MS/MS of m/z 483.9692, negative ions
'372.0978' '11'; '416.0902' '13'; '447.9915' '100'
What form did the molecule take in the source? [M+Cl]-
Which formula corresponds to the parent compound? C15H17ClIN3O3
Q: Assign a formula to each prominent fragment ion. 447.9915 C15H16ClIN3O3-
Functional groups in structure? amide; phenol; aniline nitrogen; benzene ring; piperazine; aryl chloride
Structure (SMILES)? C=CC(=O)N1CCN(C(=O)CNc2cc(I)c(Cl)cc2O)CC1
Identity: K-Ras(G12C) inhibitor 12
Instrument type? Orbitrap ID-X
CE: 20% (normalized)
